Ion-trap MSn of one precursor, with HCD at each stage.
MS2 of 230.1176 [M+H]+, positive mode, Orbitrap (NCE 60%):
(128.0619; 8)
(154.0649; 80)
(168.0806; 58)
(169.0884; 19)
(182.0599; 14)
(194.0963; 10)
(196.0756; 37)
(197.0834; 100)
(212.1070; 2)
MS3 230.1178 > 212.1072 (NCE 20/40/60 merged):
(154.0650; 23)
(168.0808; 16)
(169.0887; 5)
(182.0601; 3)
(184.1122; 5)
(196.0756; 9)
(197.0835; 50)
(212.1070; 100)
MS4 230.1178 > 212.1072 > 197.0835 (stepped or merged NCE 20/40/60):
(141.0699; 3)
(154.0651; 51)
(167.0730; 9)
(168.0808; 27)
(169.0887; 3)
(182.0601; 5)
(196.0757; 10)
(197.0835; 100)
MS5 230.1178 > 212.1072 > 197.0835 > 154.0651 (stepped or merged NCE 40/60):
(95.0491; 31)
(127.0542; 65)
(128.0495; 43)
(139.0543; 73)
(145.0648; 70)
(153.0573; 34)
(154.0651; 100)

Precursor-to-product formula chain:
C14H16NO2+ -(H2O)-> C14H14NO+ -(CH3)-> C13H11NO+ -(C2H3O)-> C11H8N+
Q: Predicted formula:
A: C14H15NO2
Q: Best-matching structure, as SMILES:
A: Cc1ccc(-n2c(C)ccc2C)c(C(=O)O)c1
